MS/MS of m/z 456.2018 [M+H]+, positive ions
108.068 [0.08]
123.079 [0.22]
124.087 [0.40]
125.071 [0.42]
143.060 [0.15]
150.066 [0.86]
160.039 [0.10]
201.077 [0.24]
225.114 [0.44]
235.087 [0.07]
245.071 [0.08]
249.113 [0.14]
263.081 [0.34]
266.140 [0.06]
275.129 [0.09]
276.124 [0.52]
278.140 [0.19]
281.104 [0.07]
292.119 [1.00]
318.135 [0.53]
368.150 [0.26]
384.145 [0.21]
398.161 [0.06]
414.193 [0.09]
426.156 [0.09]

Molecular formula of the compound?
C26H25N5O3
Q: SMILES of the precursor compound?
CCOc1cc(C2CC(=O)Nc3c2c(-c2ccccc2)nn3-c2nc(C)cc(C)n2)ccc1O
MS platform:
Orbitrap ID-X
Which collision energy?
60% (normalized)
